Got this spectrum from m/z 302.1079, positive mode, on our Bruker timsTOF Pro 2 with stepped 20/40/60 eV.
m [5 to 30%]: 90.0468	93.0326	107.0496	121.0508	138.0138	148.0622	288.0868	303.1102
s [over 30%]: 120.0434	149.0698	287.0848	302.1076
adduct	[M+H]+
formula	C14H15N5OS
precursor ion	C14H16N5OS+
fragments	287.0848 C13H13N5OS+; 148.0622 C6H6N5+; 121.0508 C5H5N4+; 90.0468 C7H6+
smiles	CN(Cc1ccc(S(C)=O)cc1)c1ncnc2nc[nH]c12
